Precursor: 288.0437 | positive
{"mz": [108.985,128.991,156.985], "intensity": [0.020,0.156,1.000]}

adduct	[M+H]+
candidate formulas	C12H11ClFNO4 (+1.3 ppm), C8H12F3N3OS2 (-3.4 ppm), C8H9F4N3O2S (+4.4 ppm), C10H7F6NO2 (-5.8 ppm); 48 CHNOPSFCl formulas within 10 ppm
formula	C12H11ClFNO4
precursor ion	C12H12ClFNO4+
smiles	O=C(O)C1COCCN1C(=O)c1ccc(Cl)cc1F
instrument	Bruker timsTOF Pro 2
collision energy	40 eV
ccs	156.9
